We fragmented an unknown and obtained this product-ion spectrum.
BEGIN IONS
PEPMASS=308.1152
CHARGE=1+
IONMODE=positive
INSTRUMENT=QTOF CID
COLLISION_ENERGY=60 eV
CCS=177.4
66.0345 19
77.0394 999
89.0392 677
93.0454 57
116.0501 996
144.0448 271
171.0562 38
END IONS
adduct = [M+H]+
precursor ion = C16H14N5O2+
diagnostic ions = 77.0394 = phenyl
formula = C16H13N5O2
rdbe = 13
smiles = O=C(NCc1cnccn1)c1cnc(Oc2ccccc2)cn1
